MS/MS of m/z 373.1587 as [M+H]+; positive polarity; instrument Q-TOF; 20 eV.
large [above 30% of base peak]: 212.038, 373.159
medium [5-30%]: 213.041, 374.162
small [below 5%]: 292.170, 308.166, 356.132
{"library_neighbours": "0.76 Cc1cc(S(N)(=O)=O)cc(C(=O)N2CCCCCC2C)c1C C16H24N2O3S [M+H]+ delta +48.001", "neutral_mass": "372.1508", "candidate_formulas": "C17H25FN2O4S (-1.3 ppm), C20H24N2O3S (+1.8 ppm), C17H23ClF2N4O (-3.8 ppm), C12H23ClF2N6O3 (+7.0 ppm); 96 CHNOPSFCl formulas within 10 ppm", "formula": "C20H24N2O3S", "fragments": "212.038 C9H10NO3S+", "groups": "amide; sulfonamide; benzene ring; piperidine", "smiles": "Cc1cc(S(N)(=O)=O)cc(C(=O)N2CCCCC2c2ccccc2)c1C"}
